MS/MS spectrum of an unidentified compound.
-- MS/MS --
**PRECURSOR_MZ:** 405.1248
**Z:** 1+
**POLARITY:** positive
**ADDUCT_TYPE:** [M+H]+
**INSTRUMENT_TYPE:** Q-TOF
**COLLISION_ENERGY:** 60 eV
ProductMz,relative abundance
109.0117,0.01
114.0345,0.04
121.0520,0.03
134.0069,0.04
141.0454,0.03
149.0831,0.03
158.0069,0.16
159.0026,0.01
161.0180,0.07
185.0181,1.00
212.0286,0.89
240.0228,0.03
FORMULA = C19H16N8OS
SMILES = N#Cc1c(CCCNC(=O)c2nccnc2-c2nc3ccccc3s2)n[nH]c1N
